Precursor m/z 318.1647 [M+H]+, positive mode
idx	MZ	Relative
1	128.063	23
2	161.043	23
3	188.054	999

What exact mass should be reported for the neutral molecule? 317.1562
Composition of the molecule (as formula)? C17H23N3OS
Main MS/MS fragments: 188.054 C11H10NS+
Q: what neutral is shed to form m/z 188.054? C6H14N2O
Which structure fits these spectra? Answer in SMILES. c1cc(-c2scnc2C)ccc1CNC(C)(C)C(=O)N(C)C
Instrument: Bruker timsTOF Pro 2
Collision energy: 40 eV
CCS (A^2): 186.0
